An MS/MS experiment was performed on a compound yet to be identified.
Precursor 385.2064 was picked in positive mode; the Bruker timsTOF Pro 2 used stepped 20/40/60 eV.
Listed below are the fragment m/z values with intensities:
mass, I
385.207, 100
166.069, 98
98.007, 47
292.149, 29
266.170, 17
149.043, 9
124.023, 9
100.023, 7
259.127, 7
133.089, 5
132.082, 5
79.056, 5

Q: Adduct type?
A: [M+H]+
Q: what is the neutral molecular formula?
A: C21H28N4OS
Q: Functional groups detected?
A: tertiary amine, urea, benzene ring, piperidine, thiazole
Q: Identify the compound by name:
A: 3-{1-[(2-cyclopentyl-1,3-thiazol-5-yl)methyl]piperidin-4-yl}-1-phenylurea
Q: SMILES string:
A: O=C(Nc1ccccc1)NC1CCN(Cc2cnc(C3CCCC3)s2)CC1
